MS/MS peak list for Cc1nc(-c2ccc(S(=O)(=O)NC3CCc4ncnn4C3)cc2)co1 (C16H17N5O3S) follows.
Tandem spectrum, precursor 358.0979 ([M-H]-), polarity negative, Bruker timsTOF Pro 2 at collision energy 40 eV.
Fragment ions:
strong (>30%): 237.034 [C10H9N2O3S-] 173.072
medium (5-30%): 358.099 [C16H16N5O3S-] 222.023 [C10H8NO3S-] 174.057 158.062 [C10H8NO-] 132.045 130.054 104.051 82.041 [C3H4N3-]
weak (<5%): 137.084 [C6H9N4-] 135.068 [C6H7N4-]
